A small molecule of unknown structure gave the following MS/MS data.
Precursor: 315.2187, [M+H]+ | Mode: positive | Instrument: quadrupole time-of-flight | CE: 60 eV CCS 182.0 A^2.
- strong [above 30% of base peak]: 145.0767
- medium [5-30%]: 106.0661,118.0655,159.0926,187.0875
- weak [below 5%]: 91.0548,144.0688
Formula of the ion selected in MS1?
C18H27N4O+
Give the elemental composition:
C18H26N4O
Functional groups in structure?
amide, primary amine, benzene ring, piperidine, imidazole
Report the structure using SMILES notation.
Cc1cccc2[nH]c(CCC(=O)N3CCCC(C(C)N)C3)nc12
